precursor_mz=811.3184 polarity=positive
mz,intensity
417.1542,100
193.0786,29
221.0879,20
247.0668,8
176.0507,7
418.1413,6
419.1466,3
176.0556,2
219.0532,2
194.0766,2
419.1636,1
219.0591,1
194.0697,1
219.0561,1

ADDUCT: [2M+Na]+
FORMULA: C19H24F2N4OS
GROUPS: aniline nitrogen; urea; benzene ring; pyrrolidine; thiazole; aryl fluoride
SMILES: Cc1nc(C(C)(C)NC(=O)NC2CCN(c3c(F)cccc3F)C2)sc1C
INSTRUMENT: Bruker timsTOF Pro 2
COLLISION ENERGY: 60 eV
CCS: 275.7
